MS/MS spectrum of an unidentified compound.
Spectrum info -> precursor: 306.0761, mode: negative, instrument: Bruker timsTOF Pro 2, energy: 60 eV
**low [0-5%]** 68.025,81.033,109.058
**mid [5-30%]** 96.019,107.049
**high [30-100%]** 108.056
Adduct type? [M-H]-. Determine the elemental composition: C13H14ClN5O2. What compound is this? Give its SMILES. Clc1cccnc1C(=O)NCC1CCC(c2ncn[nH]2)O1. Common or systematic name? 3-chloro-N-{[(2R,5S)-5-(1H-1,2,4-triazol-5-yl)oxolan-2-yl]methyl}pyridine-2-carboxamide.
